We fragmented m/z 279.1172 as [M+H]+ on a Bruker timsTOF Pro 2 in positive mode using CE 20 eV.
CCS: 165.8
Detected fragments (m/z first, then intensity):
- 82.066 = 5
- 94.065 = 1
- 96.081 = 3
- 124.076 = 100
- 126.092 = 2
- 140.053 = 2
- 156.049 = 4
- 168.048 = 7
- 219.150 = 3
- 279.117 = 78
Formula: C14H18N2O2S
Smiles: CC(C)c1cnc(Cn2c3c(sc2=O)CCCC3)o1
Name: 3-{[5-(propan-2-yl)-1,3-oxazol-2-yl]methyl}-2,3,4,5,6,7-hexahydro-1,3-benzothiazol-2-one
